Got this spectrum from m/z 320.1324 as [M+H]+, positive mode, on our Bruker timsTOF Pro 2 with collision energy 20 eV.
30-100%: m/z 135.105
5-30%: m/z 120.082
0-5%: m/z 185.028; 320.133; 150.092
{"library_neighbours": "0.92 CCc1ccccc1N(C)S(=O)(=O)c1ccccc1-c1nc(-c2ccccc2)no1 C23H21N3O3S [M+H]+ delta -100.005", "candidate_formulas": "C17H21NO3S (+2.8 ppm), C15H18FN5S (-4.9 ppm), C8H20F2N5O4P (+9.5 ppm); 41 CHNOPSFCl formulas within 10 ppm", "formula": "C17H21NO3S", "smiles": "CCc1cccc(C)c1NS(=O)(=O)c1cc(C)ccc1OC", "name": "N-(2-ethyl-6-methylphenyl)-2-methoxy-5-methylbenzene-1-sulfonamide"}
